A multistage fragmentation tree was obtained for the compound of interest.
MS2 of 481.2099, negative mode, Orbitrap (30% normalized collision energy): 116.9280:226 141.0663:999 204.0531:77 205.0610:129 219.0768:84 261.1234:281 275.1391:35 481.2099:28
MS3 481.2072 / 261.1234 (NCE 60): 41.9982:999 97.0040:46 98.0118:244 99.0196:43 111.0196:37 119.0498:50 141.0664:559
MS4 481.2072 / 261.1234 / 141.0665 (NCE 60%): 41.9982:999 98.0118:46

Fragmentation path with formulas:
C25H29N4O6-, minus C11H12N2O3 gives C14H17N2O3-, minus C8H8O gives C6H9N2O2-
1. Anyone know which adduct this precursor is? [M-H]-
2. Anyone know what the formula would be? C25H30N4O6
3. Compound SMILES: COc1cc2ncn(CC(=O)NC(C(=O)NCCc3ccc(O)cc3)C(C)C)c(=O)c2cc1OC
